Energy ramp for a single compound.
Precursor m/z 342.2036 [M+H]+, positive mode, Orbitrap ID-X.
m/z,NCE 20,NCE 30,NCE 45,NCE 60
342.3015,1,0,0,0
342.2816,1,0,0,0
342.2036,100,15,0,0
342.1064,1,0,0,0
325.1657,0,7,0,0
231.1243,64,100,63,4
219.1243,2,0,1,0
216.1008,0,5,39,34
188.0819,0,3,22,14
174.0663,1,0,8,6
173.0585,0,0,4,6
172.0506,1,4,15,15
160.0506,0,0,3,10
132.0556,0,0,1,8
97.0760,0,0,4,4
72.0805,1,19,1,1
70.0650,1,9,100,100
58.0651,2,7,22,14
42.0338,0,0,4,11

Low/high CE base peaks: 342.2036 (C17H24N7O+) / 70.0650 (C4H8N+).
{"fragments": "231.1243 C12H15N4O+; 216.1008 C11H12N4O+; 188.0819 C10H10N3O+; 172.0506 C9H6N3O+; 72.0805 C4H10N+; 70.0650 C4H8N+; 58.0651 C3H8N+; 42.0338 C2H4N+", "formula": "C17H23N7O", "smiles": "CC(C)c1n[nH]c(CN2CCN(c3cccc4[nH]c(=O)[nH]c34)CC2)n1"}
